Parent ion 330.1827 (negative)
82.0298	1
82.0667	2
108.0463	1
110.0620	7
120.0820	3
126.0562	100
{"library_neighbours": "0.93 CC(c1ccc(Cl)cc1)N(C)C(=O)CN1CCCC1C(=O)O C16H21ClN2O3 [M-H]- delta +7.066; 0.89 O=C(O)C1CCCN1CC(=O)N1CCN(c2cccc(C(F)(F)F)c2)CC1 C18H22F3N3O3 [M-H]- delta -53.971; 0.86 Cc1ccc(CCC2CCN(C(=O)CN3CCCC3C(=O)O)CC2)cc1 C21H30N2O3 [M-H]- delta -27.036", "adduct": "[M-H]-", "candidate_formulas": "C11H25N9OS (-0.9 ppm), C18H25N3O3 (+1.2 ppm), C16H27F2N3S (+1.8 ppm), C12H27F2N3O5 (-5.7 ppm), C14H21N9O (+9.3 ppm); 24 CHNOPSFCl formulas within 10 ppm", "formula": "C18H25N3O3", "fragments": "126.0562 C6H8NO2-; 110.0620 C6H8NO-", "smiles": "Cc1cccc(N2CCN(C(=O)CN3CCCC3C(=O)O)CC2)c1", "instrument": "Bruker timsTOF Pro 2", "collision_energy": "40 eV", "ccs": "188.4"}
